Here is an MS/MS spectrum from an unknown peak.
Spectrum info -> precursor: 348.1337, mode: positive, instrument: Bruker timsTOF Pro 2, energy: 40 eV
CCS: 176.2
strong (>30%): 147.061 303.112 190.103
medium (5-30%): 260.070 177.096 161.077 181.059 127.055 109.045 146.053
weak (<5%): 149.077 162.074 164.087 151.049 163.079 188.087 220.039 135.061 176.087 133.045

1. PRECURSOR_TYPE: [M+H]+
2. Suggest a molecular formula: C15H17F4N3O2
3. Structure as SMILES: NC(=O)CN1CCC(c2ccc(F)cc2)C(NC(=O)C(F)(F)F)C1
4. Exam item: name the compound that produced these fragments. N-[1-(carbamoylmethyl)-4-(4-fluorophenyl)piperidin-3-yl]-2,2,2-trifluoroacetamide
